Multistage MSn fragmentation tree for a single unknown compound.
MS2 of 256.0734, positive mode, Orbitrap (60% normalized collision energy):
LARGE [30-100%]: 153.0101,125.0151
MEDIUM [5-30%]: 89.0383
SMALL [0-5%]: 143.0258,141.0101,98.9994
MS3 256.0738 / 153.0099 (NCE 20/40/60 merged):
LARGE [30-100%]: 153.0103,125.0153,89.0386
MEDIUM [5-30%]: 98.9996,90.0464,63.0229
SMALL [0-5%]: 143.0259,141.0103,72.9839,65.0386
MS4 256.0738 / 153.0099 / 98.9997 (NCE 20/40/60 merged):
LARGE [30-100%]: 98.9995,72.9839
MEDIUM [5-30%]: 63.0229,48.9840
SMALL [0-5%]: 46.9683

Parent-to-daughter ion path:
C12H15ClNO3+, minus C4H9NO2 gives C8H6ClO+, minus C3H2O gives C5H4Cl+
ADDUCT: [M+H]+
FORMULA: C12H14ClNO3
SMILES: Cc1cc(Cl)ccc1C(=O)NC(C)CC(=O)O
